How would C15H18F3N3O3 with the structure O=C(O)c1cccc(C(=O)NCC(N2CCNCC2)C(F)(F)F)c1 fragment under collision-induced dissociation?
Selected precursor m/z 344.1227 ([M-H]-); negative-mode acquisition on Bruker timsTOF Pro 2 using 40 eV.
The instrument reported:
Minor [0-5%] at m/z 171.0673,174.0343,184.0773,157.0535.
Moderate [5-30%] at m/z 120.0451 [C7H6NO-],214.0485 [C10H7F3NO-],198.0790 [C12H10N2O-],185.0723 [C11H9N2O-],132.0453 [C8H6NO-],154.0297,170.0611,158.0603,240.1145 [C14H14N3O-].
Major [30-100%] at m/z 167.0313,194.0422 [C10H6F2NO-],147.0249.
CCS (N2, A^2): 175.1
